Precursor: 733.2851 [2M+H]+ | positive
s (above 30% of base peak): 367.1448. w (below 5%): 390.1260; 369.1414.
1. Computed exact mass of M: 366.1380
2. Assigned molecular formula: C21H19FN2O3
3. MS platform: Bruker timsTOF Pro 2
4. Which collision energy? 20 eV
5. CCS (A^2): 281.7
